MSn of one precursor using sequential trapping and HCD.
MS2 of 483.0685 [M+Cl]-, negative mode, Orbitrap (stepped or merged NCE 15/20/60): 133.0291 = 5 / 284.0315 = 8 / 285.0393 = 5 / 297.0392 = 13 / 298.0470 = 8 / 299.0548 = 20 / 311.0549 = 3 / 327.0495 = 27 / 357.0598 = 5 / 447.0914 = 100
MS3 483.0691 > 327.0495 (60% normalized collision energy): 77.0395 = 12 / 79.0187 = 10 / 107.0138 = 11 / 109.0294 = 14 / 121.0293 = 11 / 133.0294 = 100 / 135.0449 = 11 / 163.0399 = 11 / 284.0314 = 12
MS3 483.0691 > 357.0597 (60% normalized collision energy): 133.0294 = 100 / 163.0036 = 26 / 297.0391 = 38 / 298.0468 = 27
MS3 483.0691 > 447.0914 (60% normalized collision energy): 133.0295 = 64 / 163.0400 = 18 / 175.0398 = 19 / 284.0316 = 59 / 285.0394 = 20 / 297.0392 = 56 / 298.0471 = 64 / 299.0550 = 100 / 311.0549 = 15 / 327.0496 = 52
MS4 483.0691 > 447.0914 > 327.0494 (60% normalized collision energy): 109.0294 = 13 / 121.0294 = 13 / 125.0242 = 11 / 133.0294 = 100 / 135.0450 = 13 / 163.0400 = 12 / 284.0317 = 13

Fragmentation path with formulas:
C21H20ClO11- -(ClH)-> C21H19O11- -(C4H8O4)-> C17H11O7-
Candidate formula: C21H20O11. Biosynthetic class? Shikimates and Phenylpropanoids / Flavonoids. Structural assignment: O=c1cc(-c2ccc(O)c(O)c2)oc2c(C3OC(CO)C(O)C(O)C3O)c(O)cc(O)c12. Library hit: Orientin. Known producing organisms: Passiflora incarnata, Vitex polygama, Trollius chinensis, Retama sphaerocarpa and 89 more.
